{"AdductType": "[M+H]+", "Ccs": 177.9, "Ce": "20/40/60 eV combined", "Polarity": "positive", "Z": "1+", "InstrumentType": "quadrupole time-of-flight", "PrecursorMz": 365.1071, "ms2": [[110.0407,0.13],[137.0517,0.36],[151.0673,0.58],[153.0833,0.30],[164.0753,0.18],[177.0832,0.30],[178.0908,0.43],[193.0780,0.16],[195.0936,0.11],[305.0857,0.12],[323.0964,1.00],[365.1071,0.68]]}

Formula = C18H18ClFN2O3
Smiles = C1(=O)CCN(CC(O)COc2ccccc2Cl)c2ccc(F)cc2N1
Name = 5-[3-(2-chlorophenoxy)-2-hydroxypropyl]-8-fluoro-2,3,4,5-tetrahydro-1H-1,5-benzodiazepin-2-one
